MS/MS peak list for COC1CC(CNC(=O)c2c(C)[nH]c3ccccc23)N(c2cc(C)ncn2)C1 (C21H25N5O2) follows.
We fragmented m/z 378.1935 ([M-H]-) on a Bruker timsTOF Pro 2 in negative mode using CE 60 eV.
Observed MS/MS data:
108.0569 [5] (C5H6N3-)
129.0584 [10] (C9H7N-)
130.0666 [100] (C9H8N-)
155.0614 [18] (C10H7N2-)
167.0614 [3] (C11H7N2-)
Ion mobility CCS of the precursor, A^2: 198.2
